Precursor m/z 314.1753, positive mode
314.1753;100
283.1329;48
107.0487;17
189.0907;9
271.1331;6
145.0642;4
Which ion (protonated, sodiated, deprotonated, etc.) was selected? [M+H]+
Exact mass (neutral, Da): 313.1678
Molecular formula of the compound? C19H23NO3
Note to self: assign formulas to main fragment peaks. 283.1329 C18H19O3+; 271.1331 C17H19O3+; 189.0907 C12H13O2+; 145.0642 C10H9O+; 107.0487 C7H7O+
Any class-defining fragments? 107.0487 = hydroxybenzyl
double_bond_equivalents: 9
Compound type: Benzylisoquinolines
Anyone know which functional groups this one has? phenol, methoxy, tertiary amine, benzene ring
Elucidated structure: COc1cc2c(cc1OC)C(Cc1ccc(O)cc1)N(C)CC2
Proposed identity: Armepavine
Which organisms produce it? Nelumbo nucifera, Berberis integerrima and others
Instrument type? Orbitrap ID-X
Energy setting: NCE 20%
